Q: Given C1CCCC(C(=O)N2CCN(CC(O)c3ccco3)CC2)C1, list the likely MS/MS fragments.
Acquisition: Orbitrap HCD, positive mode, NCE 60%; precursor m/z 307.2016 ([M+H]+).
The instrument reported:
55.0540	72	C4H7+
56.0492	3	C3H6N+
70.0648	2	C4H8N+
71.0600	5
83.0852	100	C6H11+
95.0488	6	C6H7O+
97.0757	18	C5H9N2+
106.0648	2	C7H8N+
136.0755	7	C8H10NO+
178.1101	4	C10H14N2O+
179.1180	15	C10H15N2O+
180.1385	7	C11H18NO+
